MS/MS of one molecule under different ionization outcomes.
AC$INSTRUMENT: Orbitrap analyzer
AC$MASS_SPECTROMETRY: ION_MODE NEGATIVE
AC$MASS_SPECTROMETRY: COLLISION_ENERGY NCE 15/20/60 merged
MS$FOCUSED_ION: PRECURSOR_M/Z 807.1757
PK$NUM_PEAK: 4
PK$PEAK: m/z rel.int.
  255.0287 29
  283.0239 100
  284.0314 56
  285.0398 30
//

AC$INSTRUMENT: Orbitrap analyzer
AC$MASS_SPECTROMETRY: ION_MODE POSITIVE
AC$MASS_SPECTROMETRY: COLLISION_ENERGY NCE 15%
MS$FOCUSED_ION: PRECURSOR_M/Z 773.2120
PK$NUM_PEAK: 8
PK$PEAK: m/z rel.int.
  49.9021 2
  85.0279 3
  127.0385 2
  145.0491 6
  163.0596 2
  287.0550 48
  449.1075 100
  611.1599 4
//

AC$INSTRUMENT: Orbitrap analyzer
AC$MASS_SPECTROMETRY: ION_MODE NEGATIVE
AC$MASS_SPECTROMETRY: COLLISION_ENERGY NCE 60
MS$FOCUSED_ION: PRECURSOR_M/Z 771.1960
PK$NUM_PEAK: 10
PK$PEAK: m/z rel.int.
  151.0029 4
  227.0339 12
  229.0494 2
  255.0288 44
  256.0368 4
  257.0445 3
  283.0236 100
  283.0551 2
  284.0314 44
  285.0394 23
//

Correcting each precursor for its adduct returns 772.2063 from 807.1757 as [M+Cl]-, 772.2047 from 773.2120 as [M+H]+, 772.2033 from 771.1960 as [M-H]-.
- Elemental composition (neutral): C33H40O21
- Fragment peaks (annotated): from the [M+H]+ precursor, 611.1599 C27H31O16+, 449.1075 C21H21O11+, 287.0550 C15H11O6+, 145.0491 C6H9O4+
- Assigned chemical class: Phenylpropanoids and polyketides / Flavonoids
- Structural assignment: O=c1c(OC2OC(CO)C(O)C(O)C2OC2OC(CO)C(O)C(O)C2O)c(-c2ccc(O)cc2)oc2cc(OC3OC(CO)C(O)C(O)C3O)cc(O)c12
- Chemical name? Kaempferol 3-sophoroside-7-glucoside
- Natural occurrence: Equisetum ramosissimum, Crocus sativus, Brassica napus, Equisetum hyemale and 3 more
